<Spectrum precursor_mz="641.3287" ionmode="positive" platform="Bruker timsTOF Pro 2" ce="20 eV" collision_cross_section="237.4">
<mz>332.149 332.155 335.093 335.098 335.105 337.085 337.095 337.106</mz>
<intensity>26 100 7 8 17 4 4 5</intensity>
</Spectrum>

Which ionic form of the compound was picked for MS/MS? [2M+Na]+. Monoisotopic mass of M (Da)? 309.1689. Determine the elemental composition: C15H23N3O4. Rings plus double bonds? 6.
